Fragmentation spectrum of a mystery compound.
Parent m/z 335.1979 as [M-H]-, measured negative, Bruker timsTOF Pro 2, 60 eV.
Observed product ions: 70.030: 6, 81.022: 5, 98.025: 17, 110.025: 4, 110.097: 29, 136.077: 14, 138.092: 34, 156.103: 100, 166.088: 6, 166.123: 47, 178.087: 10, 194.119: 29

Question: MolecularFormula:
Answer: C18H28N2O4
Question: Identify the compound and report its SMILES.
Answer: O=C(O)CCC1CCCCN1C(=O)C1CC(=O)N(C2CCCC2)C1
